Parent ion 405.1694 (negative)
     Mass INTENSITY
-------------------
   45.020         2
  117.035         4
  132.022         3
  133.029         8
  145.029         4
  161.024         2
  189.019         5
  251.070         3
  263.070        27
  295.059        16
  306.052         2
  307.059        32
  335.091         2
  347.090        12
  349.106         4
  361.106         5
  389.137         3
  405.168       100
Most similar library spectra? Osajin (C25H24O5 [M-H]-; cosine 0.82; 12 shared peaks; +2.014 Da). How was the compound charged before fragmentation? [M-H]-. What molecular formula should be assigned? C25H26O5. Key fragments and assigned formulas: 349.106 C21H17O5-; 295.059 C17H11O5-; 263.070 C17H11O3-. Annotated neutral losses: C4H8 (butene) to 349.106. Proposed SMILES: CC(C)=CCc1c(O)c(CC=C(C)C)c2occ(-c3ccc(O)cc3)c(=O)c2c1O. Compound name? 6,8-diprenylgenistein. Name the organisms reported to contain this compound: Millettia pachycarpa, Glycyrrhiza uralensis, among others. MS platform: Orbitrap ID-X, MSn scans merged into one pseudo-MS2. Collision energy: stepped or merged NCE 20/40/60.
